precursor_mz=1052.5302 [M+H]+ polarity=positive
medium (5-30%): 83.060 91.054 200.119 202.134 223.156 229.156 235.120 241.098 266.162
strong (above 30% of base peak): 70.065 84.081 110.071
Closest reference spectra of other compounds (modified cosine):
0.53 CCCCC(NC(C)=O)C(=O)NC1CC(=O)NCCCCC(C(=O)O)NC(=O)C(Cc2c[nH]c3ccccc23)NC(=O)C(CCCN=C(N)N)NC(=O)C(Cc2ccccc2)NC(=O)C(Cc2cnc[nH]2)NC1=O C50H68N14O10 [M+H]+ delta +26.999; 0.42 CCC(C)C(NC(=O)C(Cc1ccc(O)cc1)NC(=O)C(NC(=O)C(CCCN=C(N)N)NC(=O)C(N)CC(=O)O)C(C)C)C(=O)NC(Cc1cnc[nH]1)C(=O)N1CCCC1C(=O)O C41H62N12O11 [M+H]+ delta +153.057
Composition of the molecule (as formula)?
C52H69N13O11
Q: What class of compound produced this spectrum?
Carboxylic acids and derivatives / Amino acids, peptides, and analogues
Output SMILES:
N(C(=O)C1CCCN1C(=O)C(Cc1cnc[nH]1)NC(=O)C(CCCCNC(=O)C(CCCN=C(N)N)NC(=O)OCc1ccccc1)NC(=O)C(Cc1ccc(O)cc1)NC(=O)c1cccnc1)C(C(=O)O)C(C)CC
Instrument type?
Orbitrap ID-X
CE:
NCE 45
